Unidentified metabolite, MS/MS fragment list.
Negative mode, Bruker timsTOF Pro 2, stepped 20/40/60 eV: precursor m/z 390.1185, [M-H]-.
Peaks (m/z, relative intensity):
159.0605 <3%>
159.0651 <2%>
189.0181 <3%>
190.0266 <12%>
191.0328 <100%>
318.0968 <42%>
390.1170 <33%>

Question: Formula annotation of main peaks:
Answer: 318.0968 C17H17FNO2S-, 191.0328 C11H8FS-, 189.0181 C11H6FS-
Question: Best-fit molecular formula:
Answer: C20H22FNO4S
Question: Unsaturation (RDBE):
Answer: 10
Question: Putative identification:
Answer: 3-{1-[4-(4-fluorophenyl)-5-methylthiophen-2-yl]-N-(oxan-4-yl)formamido}propanoic acid
Question: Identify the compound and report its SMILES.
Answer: Cc1sc(C(=O)N(CCC(=O)O)C2CCOCC2)cc1-c1ccc(F)cc1
